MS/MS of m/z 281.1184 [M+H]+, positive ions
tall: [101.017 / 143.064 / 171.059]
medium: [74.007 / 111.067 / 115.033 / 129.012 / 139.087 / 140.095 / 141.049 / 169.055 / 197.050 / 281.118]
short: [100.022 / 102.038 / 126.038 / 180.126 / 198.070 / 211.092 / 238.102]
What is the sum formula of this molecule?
C11H16N6OS
Report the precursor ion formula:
C11H17N6OS+
Fragment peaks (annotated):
171.059 C7H11N2OS+, 143.064 C6H11N2S+, 101.017 C3H5N2S+
What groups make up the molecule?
thioether
Connectivity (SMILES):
C=CCn1nnnc1SC(C)c1nc(C(C)C)no1
Which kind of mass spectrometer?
Bruker timsTOF Pro 2
CE:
20 eV
CCS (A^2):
160.9
